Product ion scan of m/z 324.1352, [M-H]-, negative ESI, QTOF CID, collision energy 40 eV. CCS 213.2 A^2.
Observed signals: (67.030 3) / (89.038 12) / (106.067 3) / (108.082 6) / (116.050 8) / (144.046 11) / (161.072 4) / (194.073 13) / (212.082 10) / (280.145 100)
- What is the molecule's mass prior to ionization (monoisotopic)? 325.1426
- Annotated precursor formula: C18H18N3O3-
- Formula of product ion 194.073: C12H8N3-
- Loss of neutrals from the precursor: CO2 (carbon dioxide) to 280.145
- What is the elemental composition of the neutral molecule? C18H19N3O3
- Contained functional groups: carboxylic acid; amide; benzene ring; pyrazole
- Deduced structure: O=C(O)c1ccc2c(c1)CN(C(=O)c1ccnn1C1CCCC1)C2
